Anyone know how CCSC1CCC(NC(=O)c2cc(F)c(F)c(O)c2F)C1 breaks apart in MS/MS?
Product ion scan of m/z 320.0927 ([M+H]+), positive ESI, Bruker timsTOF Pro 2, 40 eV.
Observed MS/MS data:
major (over 30%): m/z 175.0012 192.0271
moderate (5 to 30%): m/z 67.0545 119.0112 147.0059
minor (up to 5%): m/z 84.0813
Ion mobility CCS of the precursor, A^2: 167.4
